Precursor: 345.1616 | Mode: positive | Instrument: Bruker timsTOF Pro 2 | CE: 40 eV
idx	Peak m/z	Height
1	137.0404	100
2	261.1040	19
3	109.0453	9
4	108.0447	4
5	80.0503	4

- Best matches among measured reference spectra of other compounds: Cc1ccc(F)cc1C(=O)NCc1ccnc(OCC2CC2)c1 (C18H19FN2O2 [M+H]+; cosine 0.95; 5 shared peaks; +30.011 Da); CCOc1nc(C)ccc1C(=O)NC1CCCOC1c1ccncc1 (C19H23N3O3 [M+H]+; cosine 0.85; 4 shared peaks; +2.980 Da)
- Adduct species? [M+H]+
- Identify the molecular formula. C19H21FN2O3
- Assign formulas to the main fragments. 261.1040 C14H14FN2O2+, 137.0404 C8H6FO+, 109.0453 C7H6F+, 108.0447 C6H6NO+
- List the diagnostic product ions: 109.0453 = fluorobenzyl
- Can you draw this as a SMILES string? Cc1ccc(C(=O)NCc2ccnc(OC3CCOCC3)c2)cc1F
